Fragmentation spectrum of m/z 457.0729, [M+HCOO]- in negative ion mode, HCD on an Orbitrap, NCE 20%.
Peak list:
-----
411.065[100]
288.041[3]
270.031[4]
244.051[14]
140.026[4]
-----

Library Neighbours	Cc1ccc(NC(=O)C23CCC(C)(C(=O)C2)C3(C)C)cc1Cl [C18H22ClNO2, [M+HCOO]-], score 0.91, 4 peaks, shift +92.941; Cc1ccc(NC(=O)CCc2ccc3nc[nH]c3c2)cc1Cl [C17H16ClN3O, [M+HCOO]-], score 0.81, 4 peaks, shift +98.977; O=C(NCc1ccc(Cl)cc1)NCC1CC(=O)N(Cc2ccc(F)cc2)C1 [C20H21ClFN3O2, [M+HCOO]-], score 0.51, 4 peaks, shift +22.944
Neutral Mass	412.0745
Candidate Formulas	C10H23ClFN4O6PS (-0.4 ppm), C22H18Cl2N2O2 (+0.4 ppm), C13H24F3O5PS2 (-1.9 ppm), C10H15ClF2N10O2S (-2.4 ppm), C15H19F2O9P (+3.0 ppm); 126 CHNOPSFCl formulas within 5 ppm
Formula	C22H18Cl2N2O2
Rdbe	14
Groups	amide, benzene ring, aryl chloride
Smiles	O=C(NCc1ccc(Cl)cc1)c1ccccc1C(=O)NCc1ccc(Cl)cc1
